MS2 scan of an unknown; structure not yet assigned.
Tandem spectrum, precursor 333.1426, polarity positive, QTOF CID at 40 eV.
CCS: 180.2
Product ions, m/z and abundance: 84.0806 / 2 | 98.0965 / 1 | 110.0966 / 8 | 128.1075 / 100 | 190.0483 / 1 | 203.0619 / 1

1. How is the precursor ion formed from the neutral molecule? [M+H]+
2. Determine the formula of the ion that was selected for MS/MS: C15H20F3N2O3+
3. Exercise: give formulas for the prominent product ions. 128.1075 C7H14NO+, 110.0966 C7H12N+
4. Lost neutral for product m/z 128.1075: C8H6F3NO2
5. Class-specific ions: 84.0806 = tetrahydropyridinium (piperidine type)
6. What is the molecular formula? C15H19F3N2O3
7. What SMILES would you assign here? CC(C(=O)Nc1ccc(OC(F)(F)F)cc1)N1CCC(O)CC1
